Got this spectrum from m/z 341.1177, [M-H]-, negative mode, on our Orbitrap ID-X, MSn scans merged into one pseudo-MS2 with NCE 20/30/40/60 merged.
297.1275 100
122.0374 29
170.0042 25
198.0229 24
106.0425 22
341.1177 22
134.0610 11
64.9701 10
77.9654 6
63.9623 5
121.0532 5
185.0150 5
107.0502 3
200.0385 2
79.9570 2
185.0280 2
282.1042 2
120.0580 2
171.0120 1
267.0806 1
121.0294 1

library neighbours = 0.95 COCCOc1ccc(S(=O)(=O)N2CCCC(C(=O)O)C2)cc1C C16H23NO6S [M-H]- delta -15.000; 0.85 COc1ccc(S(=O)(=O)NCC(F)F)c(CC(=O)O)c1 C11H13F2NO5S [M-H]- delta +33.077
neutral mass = 342.1249
candidate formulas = C15H22N2O5S (+0.1 ppm), C10H21Cl2FN8 (-0.1 ppm), C10H20ClF5N4O (+1.2 ppm), C17H23ClO5 (+4.6 ppm), C17H24Cl2N2O (-4.7 ppm); 38 CHNOPSFCl formulas within 5 ppm
formula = C15H22N2O5S
fragments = 297.1275 C14H21N2O3S-, 198.0229 C8H8NO3S-, 170.0042 C7H6O3S-
smiles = COc1ccc(S(=O)(=O)N2CCCN(CC(=O)O)CC2)cc1C
